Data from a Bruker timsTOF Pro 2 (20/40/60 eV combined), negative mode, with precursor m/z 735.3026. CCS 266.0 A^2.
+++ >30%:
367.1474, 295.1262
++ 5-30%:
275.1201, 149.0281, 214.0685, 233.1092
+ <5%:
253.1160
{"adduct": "[2M-H]-", "formula": "C18H22F2N2O4", "fragments": "367.1474 C18H21F2N2O4-; 295.1262 C15H17F2N2O2-; 275.1201 C15H16FN2O2-", "groups": "carboxylic acid; amide; benzene ring; piperidine; aryl fluoride", "smiles": "CC(=O)N1CCC(C(=O)N(CCC(=O)O)Cc2cccc(F)c2F)CC1", "name": "3-[1-(1-acetylpiperidin-4-yl)-N-[(2,3-difluorophenyl)methyl]formamido]propanoic acid"}
